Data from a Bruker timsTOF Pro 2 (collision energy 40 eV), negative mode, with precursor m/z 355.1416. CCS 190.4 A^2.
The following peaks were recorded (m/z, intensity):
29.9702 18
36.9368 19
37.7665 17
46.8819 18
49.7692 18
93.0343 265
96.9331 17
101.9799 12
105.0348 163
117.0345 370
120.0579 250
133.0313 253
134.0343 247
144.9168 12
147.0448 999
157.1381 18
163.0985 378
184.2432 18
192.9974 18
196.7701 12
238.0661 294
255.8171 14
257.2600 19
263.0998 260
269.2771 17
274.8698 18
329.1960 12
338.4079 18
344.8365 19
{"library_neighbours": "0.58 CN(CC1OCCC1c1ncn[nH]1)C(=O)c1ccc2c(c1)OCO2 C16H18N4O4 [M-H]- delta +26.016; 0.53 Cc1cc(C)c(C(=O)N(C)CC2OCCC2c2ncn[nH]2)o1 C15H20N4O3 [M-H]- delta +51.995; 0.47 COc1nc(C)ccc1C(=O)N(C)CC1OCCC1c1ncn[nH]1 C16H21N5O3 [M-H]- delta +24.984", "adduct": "[M-H]-", "formula": "C18H20N4O4", "precursor_ion": "C18H19N4O4-", "fragments": "163.0985 C8H11N4-; 147.0448 C9H7O2-; 134.0343 C6H4N3O-; 133.0313 C8H5O2-; 120.0579 C6H6N3-; 117.0345 C8H5O-; 105.0348 C7H5O-; 93.0343 C6H5O-", "groups": "amide, methoxy, benzene ring, furan", "smiles": "COc1c(C(=O)N(C)CC2OCCC2c2ncn[nH]2)oc2ccccc12"}
